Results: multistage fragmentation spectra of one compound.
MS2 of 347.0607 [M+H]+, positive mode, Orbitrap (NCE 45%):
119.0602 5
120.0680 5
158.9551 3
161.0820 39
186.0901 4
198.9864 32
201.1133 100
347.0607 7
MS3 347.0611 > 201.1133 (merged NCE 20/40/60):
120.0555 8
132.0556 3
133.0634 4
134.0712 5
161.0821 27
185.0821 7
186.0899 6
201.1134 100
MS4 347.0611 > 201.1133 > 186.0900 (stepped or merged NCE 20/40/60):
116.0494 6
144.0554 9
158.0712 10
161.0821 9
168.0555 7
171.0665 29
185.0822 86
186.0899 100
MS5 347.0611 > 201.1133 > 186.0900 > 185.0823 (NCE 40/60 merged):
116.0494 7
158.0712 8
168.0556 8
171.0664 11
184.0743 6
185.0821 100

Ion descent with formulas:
C14H16BrN6+ -(C3H3BrN2)-> C11H13N4+ -(CH3)-> C10H10N4+ -(H)-> C10H9N4+
What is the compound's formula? C14H15BrN6. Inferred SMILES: Cn1c(N2CC(Cn3cc(Br)cn3)C2)nc2cccnc21.
